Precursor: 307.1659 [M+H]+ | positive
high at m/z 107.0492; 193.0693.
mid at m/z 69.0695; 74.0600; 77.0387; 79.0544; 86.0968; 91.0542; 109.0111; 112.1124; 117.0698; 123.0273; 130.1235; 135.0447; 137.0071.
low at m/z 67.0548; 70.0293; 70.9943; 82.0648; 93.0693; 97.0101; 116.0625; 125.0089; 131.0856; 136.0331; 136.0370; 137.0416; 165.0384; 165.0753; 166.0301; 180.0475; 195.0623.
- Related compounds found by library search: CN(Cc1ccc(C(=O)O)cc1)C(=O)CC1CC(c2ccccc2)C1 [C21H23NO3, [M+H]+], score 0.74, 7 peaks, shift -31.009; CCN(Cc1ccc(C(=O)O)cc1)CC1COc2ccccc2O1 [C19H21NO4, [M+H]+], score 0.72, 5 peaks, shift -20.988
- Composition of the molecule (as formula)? C16H22N2O4
- Structure, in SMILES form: c1(CNC(=O)N2CCOC(CCC)C2)ccc(C(=O)O)cc1
- Which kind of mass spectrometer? Bruker timsTOF Pro 2
- Energy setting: 60 eV
- CCS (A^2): 179.9
